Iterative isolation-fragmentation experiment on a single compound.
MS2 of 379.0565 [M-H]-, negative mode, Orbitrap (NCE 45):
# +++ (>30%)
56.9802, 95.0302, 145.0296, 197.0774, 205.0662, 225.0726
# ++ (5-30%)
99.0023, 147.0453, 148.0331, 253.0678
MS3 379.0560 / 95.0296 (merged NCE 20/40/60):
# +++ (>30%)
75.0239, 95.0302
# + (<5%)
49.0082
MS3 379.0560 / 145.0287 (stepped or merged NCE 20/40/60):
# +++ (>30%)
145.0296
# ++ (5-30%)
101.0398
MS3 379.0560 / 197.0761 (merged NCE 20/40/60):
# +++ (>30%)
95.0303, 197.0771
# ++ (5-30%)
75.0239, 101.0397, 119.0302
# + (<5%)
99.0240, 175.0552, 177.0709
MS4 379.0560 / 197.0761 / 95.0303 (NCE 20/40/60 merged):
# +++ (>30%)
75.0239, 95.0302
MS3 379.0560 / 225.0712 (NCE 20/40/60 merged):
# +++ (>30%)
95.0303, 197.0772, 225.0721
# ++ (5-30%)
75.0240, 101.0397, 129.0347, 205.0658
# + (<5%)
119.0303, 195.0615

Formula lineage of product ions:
C20H12FN2O3S-, minus C14H8N2O3S gives C6H4F-
C20H12FN2O3S-, minus C11H7FN2OS gives C9H5O2-
C20H12FN2O3S-, minus C6H2N2O3S gives C14H10F-, minus C8H6 gives C6H4F-
Candidate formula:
C20H13FN2O3S
Enter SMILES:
O=C1C(=O)N(c2nccs2)C(c2ccccc2F)C1=C(O)c1ccccc1
